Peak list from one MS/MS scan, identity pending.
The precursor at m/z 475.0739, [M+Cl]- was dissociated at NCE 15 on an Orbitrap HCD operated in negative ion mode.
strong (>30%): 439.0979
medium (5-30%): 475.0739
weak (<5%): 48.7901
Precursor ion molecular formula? C17H23ClF3N2O4S2-. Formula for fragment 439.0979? C17H22F3N2O4S2-. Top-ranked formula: C17H23F3N2O4S2. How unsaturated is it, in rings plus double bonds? 6. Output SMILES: O=S(=O)(Cc1ccc(C(F)(F)F)cc1)NCC1CCN(S(=O)(=O)C2CC2)CC1.
